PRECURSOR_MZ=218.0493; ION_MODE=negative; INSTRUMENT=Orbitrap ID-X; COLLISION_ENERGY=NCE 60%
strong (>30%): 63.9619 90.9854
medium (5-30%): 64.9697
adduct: [M-H]-
formula: C8H13NO4S
precursor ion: C8H12NO4S-
groups: carboxylic acid, sulfonamide, pyrrolidine
smiles: CC12CCCN1S(=O)(=O)C(C(=O)O)C2
